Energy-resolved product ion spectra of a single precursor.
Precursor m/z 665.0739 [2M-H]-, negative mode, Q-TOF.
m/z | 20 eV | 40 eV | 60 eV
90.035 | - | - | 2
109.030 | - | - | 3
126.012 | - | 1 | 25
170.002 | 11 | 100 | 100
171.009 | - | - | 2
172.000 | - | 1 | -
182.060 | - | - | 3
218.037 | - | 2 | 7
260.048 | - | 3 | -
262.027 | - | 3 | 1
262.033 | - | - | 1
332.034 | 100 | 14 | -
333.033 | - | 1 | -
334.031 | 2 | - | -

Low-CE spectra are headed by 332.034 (C16H11ClNO5-); high-CE spectra are headed by 170.002 (C7H5ClNO2-).
Question: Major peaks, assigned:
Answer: 332.034 C16H11ClNO5-, 170.002 C7H5ClNO2-, 126.012 C6H5ClN-
Question: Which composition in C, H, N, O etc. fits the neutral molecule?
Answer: C16H12ClNO5
Question: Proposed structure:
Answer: O=C(O)c1cc(Cl)cc(NC(=O)C2COc3ccccc3O2)c1
Question: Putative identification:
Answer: 3-chloro-5-(2,3-dihydro-1,4-benzodioxine-2-amido)benzoic acid
